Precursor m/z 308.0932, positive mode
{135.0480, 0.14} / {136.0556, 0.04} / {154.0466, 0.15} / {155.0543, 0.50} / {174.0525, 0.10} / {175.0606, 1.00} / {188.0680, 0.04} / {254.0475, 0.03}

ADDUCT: [M+H]+
CANDIDATE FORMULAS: C8H14FN7O3S (-1.2 ppm), C13H16F3NO2S (+1.8 ppm), C16H18FNS2 (-1.8 ppm), C18H14ClN3 (-5.5 ppm), C15H17NO4S (-6.2 ppm); 52 CHNOPSFCl formulas within 10 ppm
FORMULA: C13H16F3NO2S
FRAGMENTS: 254.0475 C9H11F3NO2S+, 188.0680 C9H9F3N+, 174.0525 C8H7F3N+, 154.0466 C8H6F2N+
SMILES: CN(CC1CC1)c1ccc(S(C)(=O)=O)cc1C(F)(F)F
INSTRUMENT: Bruker timsTOF Pro 2
COLLISION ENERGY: 40 eV
CCS: 165.9
